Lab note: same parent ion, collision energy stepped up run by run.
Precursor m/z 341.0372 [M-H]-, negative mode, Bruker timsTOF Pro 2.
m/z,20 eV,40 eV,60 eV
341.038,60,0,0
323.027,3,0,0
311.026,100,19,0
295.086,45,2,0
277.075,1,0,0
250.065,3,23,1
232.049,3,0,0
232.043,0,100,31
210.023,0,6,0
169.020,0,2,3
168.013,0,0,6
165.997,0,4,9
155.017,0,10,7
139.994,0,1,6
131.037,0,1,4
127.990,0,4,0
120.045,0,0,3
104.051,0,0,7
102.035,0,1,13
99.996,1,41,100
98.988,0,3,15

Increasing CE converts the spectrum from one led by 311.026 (C13H12ClN2O3S-) to one led by 99.996 (C4H3ClN-).
FRAGMENTS	311.026 C13H12ClN2O3S-; 155.017 C7H7O2S-; 102.035 C7H4N-; 99.996 C4H3ClN-; 98.988 C4H2ClN-
FORMULA	C14H15ClN2O4S
SMILES	O=C(NCc1ccc(S(=O)(=O)CCO)cc1)c1cc(Cl)c[nH]1
